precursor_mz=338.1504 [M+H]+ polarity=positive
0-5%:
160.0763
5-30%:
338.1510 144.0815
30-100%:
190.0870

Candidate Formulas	C12H25ClN5O2P (-0.9 ppm), C19H19N3O3 (+1.4 ppm), C15H23F3NO2P (+3.8 ppm), C14H17F2N7O (-9.3 ppm); 50 CHNOPSFCl formulas within 10 ppm
Formula	C19H19N3O3
Fragments	190.0870 C11H12NO2+; 144.0815 C10H10N+
Smiles	Cc1nc2cc(NC(=O)c3ccccc3N3CCOCC3)ccc2o1
Instrument	Bruker timsTOF Pro 2
Collision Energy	20 eV
Ccs	182.8
